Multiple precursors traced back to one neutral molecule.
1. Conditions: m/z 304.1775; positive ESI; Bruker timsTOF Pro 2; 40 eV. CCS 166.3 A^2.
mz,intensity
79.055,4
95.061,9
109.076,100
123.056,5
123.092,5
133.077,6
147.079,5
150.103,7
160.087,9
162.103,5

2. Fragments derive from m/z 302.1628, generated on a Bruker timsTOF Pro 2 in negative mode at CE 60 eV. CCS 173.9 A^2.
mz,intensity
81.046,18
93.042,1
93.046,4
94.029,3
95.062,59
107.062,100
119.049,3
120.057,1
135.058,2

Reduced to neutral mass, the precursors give 303.1702 from 304.1775 as [M+H]+, 303.1701 from 302.1628 as [M-H]-.
FORMULA: C15H21N5O2
FRAGMENTS: from the [M-H]- precursor, 107.062 C6H7N2-, 95.062 C5H7N2-, 94.029 C5H4NO-, 93.046 C5H5N2-, 81.046 C4H5N2-
SMILES: c1cc(C2OCCC2NC(=O)Cn2nc(C)cc2C)n(C)n1
